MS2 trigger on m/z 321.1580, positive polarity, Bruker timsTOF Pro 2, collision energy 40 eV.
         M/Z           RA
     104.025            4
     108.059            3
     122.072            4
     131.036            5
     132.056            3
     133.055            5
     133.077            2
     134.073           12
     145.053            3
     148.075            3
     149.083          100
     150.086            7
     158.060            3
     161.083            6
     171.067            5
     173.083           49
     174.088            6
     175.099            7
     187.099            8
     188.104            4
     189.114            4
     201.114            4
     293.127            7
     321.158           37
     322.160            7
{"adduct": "[M+H]+", "formula": "C16H16N8", "fragments": "293.127 C14H13N8+; 187.099 C10H11N4+; 175.099 C9H11N4+; 173.083 C9H9N4+; 161.083 C8H9N4+; 149.083 C7H9N4+; 134.073 C7H8N3+; 131.036 C6H3N4+", "neutral_losses": "C2H4 (ethylene) to 293.127", "smiles": "Cc1cn2nc(NC3CCN(c4cnc(C#N)cn4)C3)ccc2n1"}
